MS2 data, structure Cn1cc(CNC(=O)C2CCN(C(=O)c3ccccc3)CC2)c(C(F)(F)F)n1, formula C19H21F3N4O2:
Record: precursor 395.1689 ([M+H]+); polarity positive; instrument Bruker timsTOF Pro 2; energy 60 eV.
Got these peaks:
77.0394 88
105.0342 100
163.0483 46
